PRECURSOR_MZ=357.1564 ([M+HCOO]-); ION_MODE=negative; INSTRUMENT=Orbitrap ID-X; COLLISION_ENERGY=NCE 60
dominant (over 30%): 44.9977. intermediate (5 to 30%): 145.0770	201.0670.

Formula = C17H20N4O2
Precursor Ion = C18H21N4O4-
Fragments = 201.0670 C11H9N2O2-, 145.0770 C9H9N2-
Rdbe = 10
Smiles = CC(=O)Nc1c(OCc2cncn2C)n(C)c2c(C)cccc12
